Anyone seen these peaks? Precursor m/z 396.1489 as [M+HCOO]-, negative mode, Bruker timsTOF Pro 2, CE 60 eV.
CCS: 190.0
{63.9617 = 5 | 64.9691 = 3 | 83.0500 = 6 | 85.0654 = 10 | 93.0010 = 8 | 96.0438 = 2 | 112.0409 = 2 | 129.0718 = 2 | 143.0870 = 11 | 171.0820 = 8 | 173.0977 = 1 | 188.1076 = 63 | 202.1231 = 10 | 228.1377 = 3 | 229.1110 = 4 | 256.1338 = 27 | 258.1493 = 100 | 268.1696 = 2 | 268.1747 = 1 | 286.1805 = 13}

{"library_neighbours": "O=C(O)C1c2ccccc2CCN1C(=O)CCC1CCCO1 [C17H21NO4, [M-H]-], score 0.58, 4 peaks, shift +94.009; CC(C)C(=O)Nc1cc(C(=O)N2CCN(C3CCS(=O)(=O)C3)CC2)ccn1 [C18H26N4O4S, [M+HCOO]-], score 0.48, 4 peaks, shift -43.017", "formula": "C18H25NO4S", "precursor_ion": "C19H26NO6S-", "groups": "amide; sulfone; alcohol; benzene ring", "smiles": "CC1(C(=O)NCC2(O)CCS(=O)(=O)CC2)CCc2ccccc2C1", "name": "N-[(4-hydroxy-1,1-dioxo-1lambda6-thian-4-yl)methyl]-2-methyl-1,2,3,4-tetrahydronaphthalene-2-carboxamide"}
